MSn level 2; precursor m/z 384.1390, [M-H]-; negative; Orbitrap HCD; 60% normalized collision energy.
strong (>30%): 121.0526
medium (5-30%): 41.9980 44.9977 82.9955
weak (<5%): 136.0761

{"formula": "C20H23N3O3S", "diagnostic_ions": "41.9980 = cyanate", "smiles": "COc1ccc(C)cc1NC(=O)N1CC2CC(NC(=O)c3cccs3)C1C2"}
